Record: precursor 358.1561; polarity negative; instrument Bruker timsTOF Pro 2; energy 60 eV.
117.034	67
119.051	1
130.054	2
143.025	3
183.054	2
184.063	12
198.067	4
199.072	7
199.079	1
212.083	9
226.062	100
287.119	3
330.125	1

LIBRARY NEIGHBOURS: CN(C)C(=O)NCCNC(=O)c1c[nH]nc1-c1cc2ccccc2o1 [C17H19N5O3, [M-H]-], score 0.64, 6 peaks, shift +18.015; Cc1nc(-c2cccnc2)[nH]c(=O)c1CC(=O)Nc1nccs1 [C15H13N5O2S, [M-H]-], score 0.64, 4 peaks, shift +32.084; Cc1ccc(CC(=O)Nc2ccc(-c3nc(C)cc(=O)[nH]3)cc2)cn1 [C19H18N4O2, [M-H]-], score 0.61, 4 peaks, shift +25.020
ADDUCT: [M-H]-
FORMULA: C22H21N3O2
SMILES: Cc1cc(=O)[nH]c(-c2ccc(NC(=O)C3(c4ccccc4)CCC3)cc2)n1
NAME: N-[4-(4-methyl-6-oxo-1,6-dihydropyrimidin-2-yl)phenyl]-1-phenylcyclobutane-1-carboxamide
